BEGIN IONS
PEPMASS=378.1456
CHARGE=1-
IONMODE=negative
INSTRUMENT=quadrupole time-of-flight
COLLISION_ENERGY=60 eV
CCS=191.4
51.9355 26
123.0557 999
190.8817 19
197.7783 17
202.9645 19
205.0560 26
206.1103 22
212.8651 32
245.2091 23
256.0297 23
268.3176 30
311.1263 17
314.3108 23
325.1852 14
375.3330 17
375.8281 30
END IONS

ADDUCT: [M-H]-
NEUTRAL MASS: 379.1532
FORMULA: C21H21N3O4
PRECURSOR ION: C21H20N3O4-
SMILES: CCn1nc(C(=O)NCC(Cc2ccc3ccccc3c2)C(=O)O)ccc1=O
